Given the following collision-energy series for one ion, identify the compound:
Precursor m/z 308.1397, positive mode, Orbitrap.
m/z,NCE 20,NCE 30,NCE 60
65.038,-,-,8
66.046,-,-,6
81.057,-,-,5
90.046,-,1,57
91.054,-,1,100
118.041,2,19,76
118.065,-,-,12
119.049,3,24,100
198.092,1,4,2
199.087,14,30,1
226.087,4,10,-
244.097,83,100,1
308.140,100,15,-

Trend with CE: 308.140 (C18H18N3O2+) dominant early, 91.054 (C7H7+) dominant late.
{"adduct": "[M+H]+", "fragments": "199.087 C12H11N2O+; 119.049 C8H7O+; 118.065 C8H8N+; 91.054 C7H7+; 90.046 C7H6+", "formula": "C18H17N3O2", "smiles": "C1C(C#N)CN1C(=O)c1cccc(COc2ccc(C)nc2)c1"}
